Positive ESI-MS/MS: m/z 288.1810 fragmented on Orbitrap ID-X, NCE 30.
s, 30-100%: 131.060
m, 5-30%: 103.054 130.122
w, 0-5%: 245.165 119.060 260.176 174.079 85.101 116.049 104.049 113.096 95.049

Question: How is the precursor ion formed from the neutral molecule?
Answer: [M+H]+
Question: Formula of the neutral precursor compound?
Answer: C15H21N5O
Question: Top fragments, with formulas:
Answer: 130.122 C7H16NO+
Question: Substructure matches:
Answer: amide, benzene ring
Question: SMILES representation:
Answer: c1cc(-c2nn[nH]n2)ccc1CNC(=O)CC(C)CCC
